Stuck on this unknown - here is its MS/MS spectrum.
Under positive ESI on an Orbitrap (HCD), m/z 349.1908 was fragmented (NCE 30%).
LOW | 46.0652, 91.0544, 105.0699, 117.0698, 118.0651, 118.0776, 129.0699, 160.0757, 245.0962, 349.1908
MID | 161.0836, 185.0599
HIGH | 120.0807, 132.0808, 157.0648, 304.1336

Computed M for [M+H]+: 349.1908 - 1.0073 = 348.1835
Candidates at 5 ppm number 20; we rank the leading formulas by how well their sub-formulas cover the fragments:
C22H24N2O2 -0.7 ppm, 100%
C13H26FN6O2P -1.0 ppm, 83%
C19H25FN2O3 -4.0 ppm, 83%
The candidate C22H24N2O2 wins on explained fragment intensity; error -0.7 ppm, RDBE 12.
What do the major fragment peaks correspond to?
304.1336 C20H18NO2+, loss of dimethylamine or ethylamine (C2H7N)
185.0599 C12H9O2+, loss of C10H16N2
161.0836 C10H11NO+, loss of C12H14NO
157.0648 C11H9O+, loss of C11H16N2O
132.0808 C9H10N+, loss of C13H15NO2
120.0807 C8H10N+, loss of C14H15NO2
46.0652 C2H8N+, loss of C20H17NO2
Substructures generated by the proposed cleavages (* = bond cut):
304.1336 *C(CNC(=O)COc1ccc2ccccc2c1)c1ccccc1
185.0599 *C(=O)COc1ccc2ccccc2c1
161.0836 *CC(=O)NCC(*)c1ccccc1
157.0648 *COc1ccc2ccccc2c1
Candidate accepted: CN(C)C(CNC(=O)COc1ccc2ccccc2c1)c1ccccc1, C22H24N2O2.
